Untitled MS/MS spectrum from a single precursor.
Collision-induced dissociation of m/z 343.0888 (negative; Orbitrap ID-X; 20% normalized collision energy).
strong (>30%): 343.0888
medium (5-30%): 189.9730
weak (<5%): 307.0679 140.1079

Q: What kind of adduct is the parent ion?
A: [M-H]-
Q: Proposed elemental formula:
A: C15H21ClN2O3S
Q: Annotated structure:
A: CC1CCN(C(=O)CCNS(=O)(=O)c2ccc(Cl)cc2)CC1
